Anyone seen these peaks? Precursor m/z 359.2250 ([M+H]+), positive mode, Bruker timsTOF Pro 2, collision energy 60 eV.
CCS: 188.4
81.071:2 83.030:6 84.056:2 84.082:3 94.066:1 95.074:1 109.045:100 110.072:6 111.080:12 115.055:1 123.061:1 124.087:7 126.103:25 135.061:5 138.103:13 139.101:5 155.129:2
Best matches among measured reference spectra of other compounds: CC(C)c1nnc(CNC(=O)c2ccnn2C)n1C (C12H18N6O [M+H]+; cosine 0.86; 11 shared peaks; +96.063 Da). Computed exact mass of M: 358.2169. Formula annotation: C20H27FN4O. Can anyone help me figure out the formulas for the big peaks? 126.103 C6H12N3+; 124.087 C6H10N3+; 111.080 C7H11O+; 110.072 C5H8N3+; 109.045 C7H6F+. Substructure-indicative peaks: 109.045 = fluorobenzyl. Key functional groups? amide, benzene ring, aryl fluoride. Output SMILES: CC(C)c1nnc(CNC(=O)C2(c3ccc(F)cc3)CCCCC2)n1C. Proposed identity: 1-(4-fluorophenyl)-N-{[4-methyl-5-(propan-2-yl)-4H-1,2,4-triazol-3-yl]methyl}cyclohexane-1-carboxamide.
